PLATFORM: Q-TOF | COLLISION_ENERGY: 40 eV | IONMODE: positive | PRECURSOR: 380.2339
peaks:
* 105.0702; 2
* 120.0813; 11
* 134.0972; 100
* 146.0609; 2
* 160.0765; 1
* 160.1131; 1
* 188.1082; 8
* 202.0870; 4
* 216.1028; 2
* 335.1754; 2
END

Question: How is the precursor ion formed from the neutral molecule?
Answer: [M+H]+
Question: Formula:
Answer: C23H29N3O2
Question: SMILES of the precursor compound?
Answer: C1C(=O)N(c2cccc(C)c2C)CC1C(=O)NCC(c1ccccc1)N(C)C
